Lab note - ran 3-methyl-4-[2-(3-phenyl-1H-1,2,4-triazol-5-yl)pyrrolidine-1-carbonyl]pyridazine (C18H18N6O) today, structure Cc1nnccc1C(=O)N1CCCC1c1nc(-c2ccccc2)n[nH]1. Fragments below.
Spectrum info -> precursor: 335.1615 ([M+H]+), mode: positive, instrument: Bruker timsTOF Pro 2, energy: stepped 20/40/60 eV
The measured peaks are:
78.0347 2 C5H4N+
93.0453 3 C5H5N2+
95.0607 5 C5H7N2+
104.0501 5
121.0402 8 C6H5N2O+
123.0557 7 C6H7N2O+
138.0673 2 C6H8N3O+
146.0719 6 C8H8N3+
186.1036 4 C11H12N3+
196.0877 5 C12H10N3+
198.1032 33 C12H12N3+
213.1141 15 C12H13N4+
335.1623 100 C18H19N6O+
Collision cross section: 176.2
